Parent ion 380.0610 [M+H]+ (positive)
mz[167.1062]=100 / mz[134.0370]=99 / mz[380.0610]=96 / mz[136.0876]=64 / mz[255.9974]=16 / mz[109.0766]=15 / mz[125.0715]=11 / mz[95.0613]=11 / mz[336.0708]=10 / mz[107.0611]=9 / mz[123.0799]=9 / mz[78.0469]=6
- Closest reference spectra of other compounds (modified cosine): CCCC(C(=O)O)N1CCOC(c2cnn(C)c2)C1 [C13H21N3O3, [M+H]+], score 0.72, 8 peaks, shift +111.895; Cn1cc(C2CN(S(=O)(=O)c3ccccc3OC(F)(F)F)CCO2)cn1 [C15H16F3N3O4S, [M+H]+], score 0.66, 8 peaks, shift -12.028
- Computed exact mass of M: 379.0532
- What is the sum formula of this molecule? C16H18BrN3O3
- How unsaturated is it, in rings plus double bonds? 9
- Structure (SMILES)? Cn1cc(C2CN(C(C(=O)O)c3ccccc3Br)CCO2)cn1
- Identity: 2-(2-bromophenyl)-2-[2-(1-methyl-1H-pyrazol-4-yl)morpholin-4-yl]acetic acid
- Which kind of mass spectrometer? Bruker timsTOF Pro 2
- CE: 20/40/60 eV combined
- CCS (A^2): 179.6
